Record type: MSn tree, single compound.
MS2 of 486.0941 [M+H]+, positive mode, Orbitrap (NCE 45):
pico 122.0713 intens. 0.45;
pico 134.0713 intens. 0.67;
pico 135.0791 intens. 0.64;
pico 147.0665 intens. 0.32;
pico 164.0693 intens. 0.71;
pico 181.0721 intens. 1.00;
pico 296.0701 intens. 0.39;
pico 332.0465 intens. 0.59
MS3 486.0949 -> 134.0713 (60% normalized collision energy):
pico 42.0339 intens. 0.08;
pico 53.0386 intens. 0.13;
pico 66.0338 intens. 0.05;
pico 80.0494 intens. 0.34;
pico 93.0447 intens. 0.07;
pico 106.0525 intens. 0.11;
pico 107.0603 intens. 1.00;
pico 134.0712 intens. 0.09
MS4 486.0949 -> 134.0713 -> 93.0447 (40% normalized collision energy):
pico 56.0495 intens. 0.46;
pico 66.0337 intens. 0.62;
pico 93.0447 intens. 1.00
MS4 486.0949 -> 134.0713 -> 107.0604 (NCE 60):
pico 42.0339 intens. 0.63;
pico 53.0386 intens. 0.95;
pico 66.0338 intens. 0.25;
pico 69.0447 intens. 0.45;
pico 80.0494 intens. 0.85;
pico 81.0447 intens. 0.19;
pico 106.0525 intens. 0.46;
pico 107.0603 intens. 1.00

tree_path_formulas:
C20H18Cl2N9O2+ -(C13H10Cl2N6O2)-> C7H8N3+ -(C2H3N)-> C5H5N2+
C20H18Cl2N9O2+ -(C13H10Cl2N6O2)-> C7H8N3+ -(CHN)-> C6H7N2+
{"formula": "C20H17Cl2N9O2", "smiles": "c1c(Cl)ccc(-c2nc(NCCNc3ccc([N+](=O)[O-])c(N)n3)ncc2-n2ccnc2)c1Cl"}
